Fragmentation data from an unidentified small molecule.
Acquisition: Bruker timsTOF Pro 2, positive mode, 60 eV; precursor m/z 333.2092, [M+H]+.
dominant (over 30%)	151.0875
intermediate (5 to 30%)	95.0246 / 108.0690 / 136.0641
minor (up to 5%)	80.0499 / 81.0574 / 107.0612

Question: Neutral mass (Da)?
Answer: 332.2012
Question: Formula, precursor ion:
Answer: C18H26FN4O+
Question: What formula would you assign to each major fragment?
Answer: 151.0875 C8H11N2O+, 136.0641 C7H8N2O+, 95.0246 C4H3N2O+
Question: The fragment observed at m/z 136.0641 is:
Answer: C7H8N2O+
Question: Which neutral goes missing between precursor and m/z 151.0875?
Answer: C10H15FN2
Question: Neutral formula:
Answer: C18H25FN4O
Question: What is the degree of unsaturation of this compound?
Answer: 8
Question: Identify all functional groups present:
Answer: amide, tertiary amine, benzene ring, pyrazole, aryl fluoride
Question: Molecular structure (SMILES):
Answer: CN(C)C(CNC(=O)c1cc(C(C)(C)C)n[nH]1)c1cccc(F)c1
Question: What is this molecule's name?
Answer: 3-tert-butyl-N-[2-(dimethylamino)-2-(3-fluorophenyl)ethyl]-1H-pyrazole-5-carboxamide
